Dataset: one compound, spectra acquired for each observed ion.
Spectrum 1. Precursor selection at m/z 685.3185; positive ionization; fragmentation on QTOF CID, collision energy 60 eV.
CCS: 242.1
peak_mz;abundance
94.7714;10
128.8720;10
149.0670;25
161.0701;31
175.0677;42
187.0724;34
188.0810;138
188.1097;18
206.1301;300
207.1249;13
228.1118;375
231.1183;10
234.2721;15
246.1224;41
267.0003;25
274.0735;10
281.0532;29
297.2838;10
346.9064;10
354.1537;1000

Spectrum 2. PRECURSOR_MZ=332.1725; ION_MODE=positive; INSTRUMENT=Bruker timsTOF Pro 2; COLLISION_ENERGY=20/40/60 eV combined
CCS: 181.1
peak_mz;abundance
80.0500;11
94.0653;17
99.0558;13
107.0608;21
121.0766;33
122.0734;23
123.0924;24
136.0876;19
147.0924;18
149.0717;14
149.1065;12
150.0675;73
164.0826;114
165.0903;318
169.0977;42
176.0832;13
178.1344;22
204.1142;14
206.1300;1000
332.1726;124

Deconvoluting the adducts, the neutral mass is 331.1646 from 685.3185 as [2M+Na]+; 331.1652 from 332.1725 as [M+H]+.
formula	C16H21N5O3
fragments	from the [2M+Na]+ precursor, 354.1537 C16H21N5NaO3+; 246.1224 C11H17N3NaO2+; 228.1118 C11H15N3NaO+; 206.1301 C11H16N3O+; 188.0810 C10H10N3O+
smiles	O=C(Nc1cc(C)on1)C(CC)N1CCc2nn(C)c(=O)cc2C1
